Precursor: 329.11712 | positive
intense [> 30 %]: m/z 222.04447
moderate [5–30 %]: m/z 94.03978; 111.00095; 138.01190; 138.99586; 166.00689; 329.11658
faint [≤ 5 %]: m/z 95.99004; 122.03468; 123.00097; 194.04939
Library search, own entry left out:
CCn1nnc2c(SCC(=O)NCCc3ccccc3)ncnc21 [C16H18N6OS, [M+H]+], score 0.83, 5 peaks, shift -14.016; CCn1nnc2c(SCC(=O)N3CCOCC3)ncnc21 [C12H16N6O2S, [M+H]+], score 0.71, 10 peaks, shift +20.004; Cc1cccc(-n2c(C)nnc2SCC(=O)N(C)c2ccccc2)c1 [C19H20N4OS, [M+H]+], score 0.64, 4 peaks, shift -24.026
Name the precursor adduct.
[M+H]+
Neutral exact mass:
328.1106
Which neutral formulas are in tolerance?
C14H17F5O3 (+0.2 ppm), C10H16F4N6S (+1.6 ppm), C15H16N6OS (-2.4 ppm), C15H22ClN2O2P (-2.7 ppm), C13H25ClO5S (-3.9 ppm); 36 CHNOPSFCl formulas within 5 ppm
From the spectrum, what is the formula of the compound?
C15H16N6OS
What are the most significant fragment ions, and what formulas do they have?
222.04447 C8H8N5OS+, 194.04939 C7H8N5S+
List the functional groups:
amide, thioether, benzene ring, pyrimidine
Any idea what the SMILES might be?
CCn1nnc2c(SCC(=O)N(C)c3ccccc3)ncnc21
MS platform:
Orbitrap ID-X
CE:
merged NCE 15/20/30/60
